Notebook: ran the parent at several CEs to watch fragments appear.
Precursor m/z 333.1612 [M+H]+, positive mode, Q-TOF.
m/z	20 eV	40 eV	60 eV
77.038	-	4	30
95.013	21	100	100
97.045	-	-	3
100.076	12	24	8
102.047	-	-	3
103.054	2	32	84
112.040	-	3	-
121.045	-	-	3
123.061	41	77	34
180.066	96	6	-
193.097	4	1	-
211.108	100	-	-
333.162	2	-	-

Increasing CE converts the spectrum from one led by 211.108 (C10H15N2O3+) to one led by 95.013 (C5H3O2+).
1. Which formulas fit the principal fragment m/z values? 211.108 C10H15N2O3+, 180.066 C9H10NO3+, 123.061 C8H8F+, 103.054 C8H7+, 100.076 C5H10NO+, 95.013 C5H3O2+, 77.038 C6H5+
2. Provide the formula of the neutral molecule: C18H21FN2O3
3. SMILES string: c1(F)ccc(C(C)N(C)C(=O)CCCNC(=O)c2ccco2)cc1
